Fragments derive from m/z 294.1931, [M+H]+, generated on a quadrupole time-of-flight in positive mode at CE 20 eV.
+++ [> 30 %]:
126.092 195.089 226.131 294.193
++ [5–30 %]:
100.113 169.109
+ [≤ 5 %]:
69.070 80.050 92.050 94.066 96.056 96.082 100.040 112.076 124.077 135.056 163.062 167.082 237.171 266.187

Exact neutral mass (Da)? 293.1852. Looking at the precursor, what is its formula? C14H24N5O2+. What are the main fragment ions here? 226.131 C9H16N5O2+, 195.089 C8H11N4O2+, 169.109 C7H13N4O+, 126.092 C7H12NO+, 100.113 C6H14N+. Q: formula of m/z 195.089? C8H11N4O2+. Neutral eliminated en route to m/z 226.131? C5H8. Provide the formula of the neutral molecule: C14H23N5O2. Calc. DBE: 6. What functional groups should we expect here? methoxy, urea, pyrrolidine. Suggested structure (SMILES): COC1CN(C(=O)N(C)C2CCCC2)CC1c1c[nH]nn1. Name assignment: rac-(3R,4R)-N-cyclopentyl-3-methoxy-N-methyl-4-(1H-1,2,3-triazol-4-yl)pyrrolidine-1-carboxamide.
